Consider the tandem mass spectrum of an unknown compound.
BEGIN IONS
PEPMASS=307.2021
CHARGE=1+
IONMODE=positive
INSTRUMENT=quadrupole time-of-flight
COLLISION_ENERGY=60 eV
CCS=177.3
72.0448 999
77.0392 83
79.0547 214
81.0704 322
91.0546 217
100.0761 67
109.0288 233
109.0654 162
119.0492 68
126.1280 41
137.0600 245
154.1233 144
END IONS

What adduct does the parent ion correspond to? [M+H]+
Precursor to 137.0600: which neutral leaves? C9H18N2O
Molecular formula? C17H26N2O3
Compute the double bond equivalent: 6
Notes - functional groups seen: amide; furan
Putative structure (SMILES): CC(C)c1ccoc1C(=O)NC1CCCC(C(=O)N(C)C)C1
Compound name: N-[3-(dimethylcarbamoyl)cyclohexyl]-3-(propan-2-yl)furan-2-carboxamide
